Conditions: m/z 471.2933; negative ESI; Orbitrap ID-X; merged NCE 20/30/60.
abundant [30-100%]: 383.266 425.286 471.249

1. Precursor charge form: [M+HCOO]-
2. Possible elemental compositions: C20H38N6O4 (-0.8 ppm), C22H41F3O4 (-1.4 ppm), C17H39FN6O5 (-3.5 ppm); 21 CHNOPSFCl formulas within 5 ppm
3. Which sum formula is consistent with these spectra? C20H38N6O4
4. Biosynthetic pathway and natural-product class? Amino acids and Peptides; Small peptides; Tripeptides
5. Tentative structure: CC(=O)NC(CC(C)C)C(=O)NC(CC(C)C)C(=O)NC(C=O)CCCN=C(N)N
6. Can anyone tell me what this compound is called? Leupeptin
7. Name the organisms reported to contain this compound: Streptomyces exfoliatus, Streptomyces roseus, among others
